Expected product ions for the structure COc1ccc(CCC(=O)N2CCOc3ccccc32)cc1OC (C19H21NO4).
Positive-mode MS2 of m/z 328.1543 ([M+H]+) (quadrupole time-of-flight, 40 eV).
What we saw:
151.0759: 1000 [C9H11O2+]
136.0761: 111 [C8H10NO+]
107.0493: 53 [C7H7O+]
108.0554: 33 [C7H8O+]
106.0657: 27 [C7H8N+]
136.0516: 21 [C8H8O2+]
135.0443: 21 [C8H7O2+]
91.0549: 21 [C7H7+]
Ion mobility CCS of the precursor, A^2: 180.1
